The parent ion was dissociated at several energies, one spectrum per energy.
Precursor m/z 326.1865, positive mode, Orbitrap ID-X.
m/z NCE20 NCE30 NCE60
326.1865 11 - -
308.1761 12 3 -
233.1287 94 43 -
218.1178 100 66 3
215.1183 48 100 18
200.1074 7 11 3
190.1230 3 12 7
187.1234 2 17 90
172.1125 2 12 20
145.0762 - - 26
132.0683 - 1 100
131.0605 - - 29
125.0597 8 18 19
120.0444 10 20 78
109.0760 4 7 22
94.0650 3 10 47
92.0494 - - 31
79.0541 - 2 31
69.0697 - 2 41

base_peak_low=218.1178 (C13H16NO2+); base_peak_high=132.0683 (C8H8N2+)
Note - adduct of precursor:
[M+H]+
Which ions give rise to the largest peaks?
308.1761 C19H22N3O+; 233.1287 C13H17N2O2+; 218.1178 C13H16NO2+; 215.1183 C13H15N2O+; 200.1074 C13H14NO+; 190.1230 C12H16NO+; 187.1234 C12H15N2+; 172.1125 C12H14N+
What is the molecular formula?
C19H23N3O2
What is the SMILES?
Nc1ccccc1NC(=O)CCCCCC(=O)Nc1ccccc1
